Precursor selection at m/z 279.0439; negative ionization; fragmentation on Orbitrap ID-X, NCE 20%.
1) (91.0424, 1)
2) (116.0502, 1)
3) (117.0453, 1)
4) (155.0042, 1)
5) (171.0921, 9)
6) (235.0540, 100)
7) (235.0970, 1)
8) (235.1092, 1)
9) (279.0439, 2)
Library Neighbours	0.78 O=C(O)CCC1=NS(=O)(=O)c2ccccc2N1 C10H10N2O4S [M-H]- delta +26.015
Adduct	[M-H]-
Formula	C12H12N2O4S
Precursor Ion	C12H11N2O4S-
Groups	carboxylic acid, aniline nitrogen, sulfonamide, benzene ring
Smiles	Cn1cc(S(=O)(=O)Nc2ccccc2)cc1C(=O)O
